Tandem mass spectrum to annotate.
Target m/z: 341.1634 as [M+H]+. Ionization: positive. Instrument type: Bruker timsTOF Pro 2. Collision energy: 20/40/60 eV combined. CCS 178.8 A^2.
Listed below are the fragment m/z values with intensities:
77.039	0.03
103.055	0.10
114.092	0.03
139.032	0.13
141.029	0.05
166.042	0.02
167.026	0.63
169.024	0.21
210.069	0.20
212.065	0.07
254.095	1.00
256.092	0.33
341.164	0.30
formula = C17H25ClN2O3
smiles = Cc1cc(Cl)c(C(=O)N(CCO)CCN2CCOCC2)cc1C
